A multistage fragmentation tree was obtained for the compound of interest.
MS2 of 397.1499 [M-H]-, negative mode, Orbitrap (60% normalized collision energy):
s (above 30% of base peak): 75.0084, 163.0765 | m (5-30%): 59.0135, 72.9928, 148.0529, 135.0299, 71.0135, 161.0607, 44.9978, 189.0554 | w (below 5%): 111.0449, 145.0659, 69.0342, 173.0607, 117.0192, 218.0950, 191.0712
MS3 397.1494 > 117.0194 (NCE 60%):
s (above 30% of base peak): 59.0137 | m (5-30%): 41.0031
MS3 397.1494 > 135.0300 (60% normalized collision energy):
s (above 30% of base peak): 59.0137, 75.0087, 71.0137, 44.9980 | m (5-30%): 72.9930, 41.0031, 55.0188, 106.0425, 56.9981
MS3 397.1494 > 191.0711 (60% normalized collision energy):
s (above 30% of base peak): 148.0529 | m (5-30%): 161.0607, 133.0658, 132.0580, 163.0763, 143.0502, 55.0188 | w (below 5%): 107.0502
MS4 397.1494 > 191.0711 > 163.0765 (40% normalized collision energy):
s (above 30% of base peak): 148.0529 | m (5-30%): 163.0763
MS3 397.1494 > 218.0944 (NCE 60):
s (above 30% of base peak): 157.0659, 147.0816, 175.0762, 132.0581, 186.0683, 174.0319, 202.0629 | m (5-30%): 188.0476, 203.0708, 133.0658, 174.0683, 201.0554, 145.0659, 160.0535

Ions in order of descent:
C19H25O9- -(C15H20O5)-> C4H5O4-
C19H25O9- -(C15H18O4)-> C4H7O5-
C19H25O9- -(C8H14O6)-> C11H11O3- -(CO)-> C10H11O2-
C19H25O9- -(C6H11O6)-> C13H14O3-
{"formula": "C19H26O9", "class": "Sesquiterpenoids", "smiles": "C=C(COC(=O)C(O)C(O)CO)C12OC1C1(C)C(=CC2=O)C(O)C(O)CC1C"}
